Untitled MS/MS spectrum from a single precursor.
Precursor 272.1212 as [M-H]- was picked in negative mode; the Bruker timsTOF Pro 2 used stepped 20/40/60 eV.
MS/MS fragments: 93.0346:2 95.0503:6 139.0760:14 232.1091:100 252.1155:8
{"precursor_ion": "C12H16F2N3O2-", "fragments": "252.1155 C12H15FN3O2-; 232.1091 C12H14N3O2-; 95.0503 C6H7O-", "neutral_losses": "FH (hydrogen fluoride) to 252.1155", "formula": "C12H17F2N3O2", "smiles": "Cc1[nH]nc(C(F)F)c1NC(=O)C1OC(C)CC1C", "name": "N-[3-(difluoromethyl)-5-methyl-1H-pyrazol-4-yl]-3,5-dimethyloxolane-2-carboxamide"}
